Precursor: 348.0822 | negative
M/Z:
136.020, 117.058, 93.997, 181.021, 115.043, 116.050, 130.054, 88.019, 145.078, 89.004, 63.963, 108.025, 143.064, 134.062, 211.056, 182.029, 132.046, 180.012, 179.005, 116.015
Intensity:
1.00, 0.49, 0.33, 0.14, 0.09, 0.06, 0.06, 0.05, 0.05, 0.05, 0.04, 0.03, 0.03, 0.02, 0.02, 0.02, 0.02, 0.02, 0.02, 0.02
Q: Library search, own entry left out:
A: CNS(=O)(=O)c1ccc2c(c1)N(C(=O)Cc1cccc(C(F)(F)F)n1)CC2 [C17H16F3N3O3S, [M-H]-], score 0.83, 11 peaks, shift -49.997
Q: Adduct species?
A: [M-H]-
Q: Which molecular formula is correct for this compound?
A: C16H16FN3O3S
Q: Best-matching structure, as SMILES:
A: CNS(=O)(=O)c1ccc2c(c1)N(C(=O)Cc1ncccc1F)CC2
Q: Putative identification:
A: 1-[2-(3-fluoropyridin-2-yl)acetyl]-N-methyl-2,3-dihydro-1H-indole-6-sulfonamide
Q: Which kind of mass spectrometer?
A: Bruker timsTOF Pro 2
Q: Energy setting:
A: 60 eV
Q: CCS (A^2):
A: 174.9
